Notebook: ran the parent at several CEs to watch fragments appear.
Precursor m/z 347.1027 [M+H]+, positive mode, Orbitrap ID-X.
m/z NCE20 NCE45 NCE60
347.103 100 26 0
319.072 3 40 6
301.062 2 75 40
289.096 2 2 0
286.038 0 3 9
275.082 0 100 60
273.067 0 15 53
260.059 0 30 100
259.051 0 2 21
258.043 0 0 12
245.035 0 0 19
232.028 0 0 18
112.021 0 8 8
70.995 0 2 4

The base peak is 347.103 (C15H18F3N2O2S+) when the collision energy is low and 260.059 (C11H11F3N2S+) when it is high.
Question: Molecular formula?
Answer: C15H17F3N2O2S
Question: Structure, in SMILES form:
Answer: CCOC(=O)c1sc2nc(C(C)(C)C)cc(C(F)(F)F)c2c1N
Question: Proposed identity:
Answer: ethyl 3-amino-6-tert-butyl-4-(trifluoromethyl)thieno[2,3-b]pyridine-2-carboxylate
